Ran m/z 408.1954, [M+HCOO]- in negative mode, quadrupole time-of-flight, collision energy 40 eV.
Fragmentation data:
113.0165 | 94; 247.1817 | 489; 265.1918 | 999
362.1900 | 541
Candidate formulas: C14H29F4N3OS (+1.2 ppm), C19H29N3O2S (-2.3 ppm), C24H26FNO (-7.3 ppm), C14H29N5O4S (+8.7 ppm); 42 CHNOPSFCl formulas within 10 ppm
What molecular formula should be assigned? C19H29N3O2S
Which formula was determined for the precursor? C20H30N3O4S-
Identify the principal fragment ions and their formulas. 362.1900 C19H28N3O2S-, 265.1918 C15H25N2O2-, 247.1817 C15H23N2O-, 113.0165 C4H5N2S-
2D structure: O=C(CC1CCCCC1)NC1CCC(C(=O)NCc2cscn2)CC1
Name: 4-(2-cyclohexylacetamido)-N-[(1,3-thiazol-4-yl)methyl]cyclohexane-1-carboxamide
